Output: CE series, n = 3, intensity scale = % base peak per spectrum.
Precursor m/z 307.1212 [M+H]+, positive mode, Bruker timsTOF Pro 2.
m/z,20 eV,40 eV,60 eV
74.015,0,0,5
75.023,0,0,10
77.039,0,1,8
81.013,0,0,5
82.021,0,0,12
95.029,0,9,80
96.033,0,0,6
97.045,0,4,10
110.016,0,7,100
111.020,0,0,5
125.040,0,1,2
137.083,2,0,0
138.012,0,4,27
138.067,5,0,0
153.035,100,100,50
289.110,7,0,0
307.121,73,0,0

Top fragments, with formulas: 153.035 C8H6FO2+; 97.045 C6H6F+; 95.029 C6H4F+; 82.021 C5H3F+; 75.023 C6H3+. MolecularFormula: C14H15FN4O3. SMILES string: COc1ccc(F)cc1C(=O)NC1CCOC1c1ncn[nH]1.
